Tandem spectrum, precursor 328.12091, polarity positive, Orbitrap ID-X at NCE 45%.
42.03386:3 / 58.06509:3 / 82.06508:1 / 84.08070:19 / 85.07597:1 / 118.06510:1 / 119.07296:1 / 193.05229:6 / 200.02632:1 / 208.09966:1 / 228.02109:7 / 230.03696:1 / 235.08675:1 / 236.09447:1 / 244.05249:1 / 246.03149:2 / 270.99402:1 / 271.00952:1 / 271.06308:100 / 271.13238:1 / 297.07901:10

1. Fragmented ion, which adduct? [M+H]+
2. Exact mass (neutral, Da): 327.1138
3. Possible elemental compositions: C8H16ClF2N9O (+0.6 ppm), C18H18ClN3O (-0.6 ppm), C11H17F4N5S (-1.4 ppm), C16H22FNOS2 (+2.9 ppm), C19H13N5O (+5.0 ppm); 22 CHNOPSFCl formulas within 5 ppm
4. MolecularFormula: C18H18ClN3O
5. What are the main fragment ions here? 297.07901 C17H14ClN2O+; 271.06308 C15H12ClN2O+; 228.02109 C13H7ClNO+; 193.05229 C10H10ClN2+; 84.08070 C5H10N+
6. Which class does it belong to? Organoheterocyclic compounds > Benzoxazepines > Dibenzoxazepines
7. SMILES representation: CN1CCN(C2=Nc3ccccc3Oc3ccc(Cl)cc32)CC1
8. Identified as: loxapine
